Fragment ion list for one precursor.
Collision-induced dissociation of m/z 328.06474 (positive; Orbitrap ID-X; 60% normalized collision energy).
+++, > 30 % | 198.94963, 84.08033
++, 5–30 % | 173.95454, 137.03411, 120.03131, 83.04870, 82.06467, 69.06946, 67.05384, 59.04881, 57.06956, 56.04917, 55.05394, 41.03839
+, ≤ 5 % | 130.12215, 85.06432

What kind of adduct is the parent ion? [M+H]+. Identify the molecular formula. C13H18BrN3O2. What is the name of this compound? N-(3-bromopyridin-4-yl)-3-(ethoxymethyl)pyrrolidine-1-carboxamide. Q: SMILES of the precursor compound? CCOCC1CCN(C(=O)Nc2ccncc2Br)C1.
